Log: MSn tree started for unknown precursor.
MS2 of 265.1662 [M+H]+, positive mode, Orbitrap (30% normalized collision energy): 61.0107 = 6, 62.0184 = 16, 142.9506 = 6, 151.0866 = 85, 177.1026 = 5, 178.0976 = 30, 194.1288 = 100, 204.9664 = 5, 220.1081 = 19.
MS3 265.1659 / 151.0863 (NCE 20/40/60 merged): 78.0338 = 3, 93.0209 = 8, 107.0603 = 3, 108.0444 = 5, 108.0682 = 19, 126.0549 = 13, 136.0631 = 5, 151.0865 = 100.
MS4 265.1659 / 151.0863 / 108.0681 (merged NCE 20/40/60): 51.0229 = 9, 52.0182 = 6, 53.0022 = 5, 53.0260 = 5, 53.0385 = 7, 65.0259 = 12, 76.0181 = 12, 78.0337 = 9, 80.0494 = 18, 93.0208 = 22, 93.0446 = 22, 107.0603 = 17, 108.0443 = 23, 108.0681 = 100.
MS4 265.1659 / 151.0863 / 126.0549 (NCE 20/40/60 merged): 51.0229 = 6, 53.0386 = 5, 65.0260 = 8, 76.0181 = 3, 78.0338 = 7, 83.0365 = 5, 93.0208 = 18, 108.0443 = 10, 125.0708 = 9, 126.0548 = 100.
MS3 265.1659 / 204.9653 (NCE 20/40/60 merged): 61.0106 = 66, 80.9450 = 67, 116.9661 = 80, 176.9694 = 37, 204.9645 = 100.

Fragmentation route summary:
C13H21N4O2+, minus C5H10N2O gives C8H11N2O+, minus C2H3O gives C6H8N2+
Q: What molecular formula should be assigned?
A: C13H20N4O2
Q: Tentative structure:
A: CCNC(=O)N1CCN(c2cc(OC)ccn2)CC1
